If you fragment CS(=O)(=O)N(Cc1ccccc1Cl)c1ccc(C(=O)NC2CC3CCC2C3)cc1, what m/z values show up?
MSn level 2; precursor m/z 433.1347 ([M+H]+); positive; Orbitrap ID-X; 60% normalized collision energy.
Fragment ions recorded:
strong (>30%): 95.085 125.015
medium (5-30%): 67.054 93.070 215.049 259.064 260.072
